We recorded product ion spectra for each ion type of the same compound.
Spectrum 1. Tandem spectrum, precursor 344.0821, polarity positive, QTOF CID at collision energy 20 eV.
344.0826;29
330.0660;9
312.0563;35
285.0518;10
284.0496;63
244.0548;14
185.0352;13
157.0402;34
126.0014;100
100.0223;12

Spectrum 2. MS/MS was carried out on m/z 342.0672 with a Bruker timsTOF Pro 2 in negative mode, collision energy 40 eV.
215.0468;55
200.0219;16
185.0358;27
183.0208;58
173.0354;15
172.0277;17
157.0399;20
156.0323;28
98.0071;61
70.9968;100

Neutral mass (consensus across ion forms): 343.0748 from 344.0821 as [M+H]+; 343.0745 from 342.0672 as [M-H]-
1. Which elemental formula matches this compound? C15H13N5O3S
2. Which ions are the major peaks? from the [M+H]+ precursor, 312.0563 C14H10N5O2S+, 185.0352 C10H5N2O2+, 157.0402 C9H5N2O+, 126.0014 C5H4NOS+, 100.0223 C4H6NS+
3. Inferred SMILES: COC(=O)c1cn(-c2cccc(NC(=O)c3scnc3C)c2)nn1
